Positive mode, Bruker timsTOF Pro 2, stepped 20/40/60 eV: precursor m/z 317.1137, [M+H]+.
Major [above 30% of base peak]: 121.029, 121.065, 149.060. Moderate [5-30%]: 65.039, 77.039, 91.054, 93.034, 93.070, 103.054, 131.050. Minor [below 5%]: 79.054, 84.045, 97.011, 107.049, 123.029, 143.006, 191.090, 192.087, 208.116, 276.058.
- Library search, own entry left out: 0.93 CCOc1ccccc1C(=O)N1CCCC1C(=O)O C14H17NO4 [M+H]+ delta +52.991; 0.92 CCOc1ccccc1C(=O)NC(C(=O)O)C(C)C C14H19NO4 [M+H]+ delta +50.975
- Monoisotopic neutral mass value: 316.1059
- Determine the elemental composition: C16H16N2O5
- Any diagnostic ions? 77.039 = phenyl
- Enter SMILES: CCOc1ccccc1C(=O)Nc1cc(C(=O)OC)c[nH]c1=O
- Identity: methyl 5-(2-ethoxybenzamido)-6-oxo-1,6-dihydropyridine-3-carboxylate
